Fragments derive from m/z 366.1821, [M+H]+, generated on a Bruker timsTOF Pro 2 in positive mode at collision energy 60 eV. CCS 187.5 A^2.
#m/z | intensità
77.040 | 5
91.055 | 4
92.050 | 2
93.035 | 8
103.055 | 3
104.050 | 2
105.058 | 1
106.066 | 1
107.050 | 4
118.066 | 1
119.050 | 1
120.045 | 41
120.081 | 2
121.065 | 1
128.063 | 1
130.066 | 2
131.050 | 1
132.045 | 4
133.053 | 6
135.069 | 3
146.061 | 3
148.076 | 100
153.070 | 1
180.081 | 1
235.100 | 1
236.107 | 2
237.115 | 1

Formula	C21H23N3O3
Smiles	O=C(CN1CCOc2ccccc21)NCc1cccc(C(=O)NC2CC2)c1
Name	N-cyclopropyl-3-{[2-(3,4-dihydro-2H-1,4-benzoxazin-4-yl)acetamido]methyl}benzamide
